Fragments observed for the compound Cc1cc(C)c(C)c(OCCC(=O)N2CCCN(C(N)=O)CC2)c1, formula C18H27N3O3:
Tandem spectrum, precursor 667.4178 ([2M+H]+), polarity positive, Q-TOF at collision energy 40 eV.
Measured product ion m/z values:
101.108 : 81 C5H13N2+ | 144.114 : 73 C6H14N3O+ | 164.082 : 41 C8H10N3O+ | 181.097 : 80 C9H13N2O2+ | 183.114 : 29 C9H15N2O2+ | 198.125 : 349 C9H16N3O2+ | 263.174 : 38 C15H23N2O2+ | 291.205 : 261 C17H27N2O2+ | 317.186 : 646 C18H25N2O3+ | 334.212 : 999 C18H28N3O3+
